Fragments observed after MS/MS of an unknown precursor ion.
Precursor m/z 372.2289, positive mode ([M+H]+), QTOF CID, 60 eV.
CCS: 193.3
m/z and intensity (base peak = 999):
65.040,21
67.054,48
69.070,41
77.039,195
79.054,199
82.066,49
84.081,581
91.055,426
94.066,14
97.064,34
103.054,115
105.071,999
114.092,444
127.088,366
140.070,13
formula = C21H29N3O3
smiles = O=C(CCc1ccccc1)N1CCC(NC(=O)N2CCC3(COC3)C2)CC1
